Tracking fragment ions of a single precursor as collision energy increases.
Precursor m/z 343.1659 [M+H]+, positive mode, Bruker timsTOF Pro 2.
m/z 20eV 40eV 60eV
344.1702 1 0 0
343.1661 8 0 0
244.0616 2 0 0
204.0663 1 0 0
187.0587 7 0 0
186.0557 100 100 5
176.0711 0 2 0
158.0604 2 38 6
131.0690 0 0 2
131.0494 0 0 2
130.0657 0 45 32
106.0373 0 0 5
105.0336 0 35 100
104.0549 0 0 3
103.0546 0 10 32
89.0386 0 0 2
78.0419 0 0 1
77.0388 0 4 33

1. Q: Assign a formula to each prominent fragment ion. 186.0557 C11H8NO2+; 158.0604 C10H8NO+; 130.0657 C9H8N+; 77.0388 C6H5+
2. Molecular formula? C19H22N2O4
3. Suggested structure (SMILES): c1(-c2oc(C)nc2C(=O)OCC(=O)NC2CCCCC2)ccccc1
4. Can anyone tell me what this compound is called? (cyclohexylcarbamoyl)methyl 2-methyl-5-phenyl-1,3-oxazole-4-carboxylate
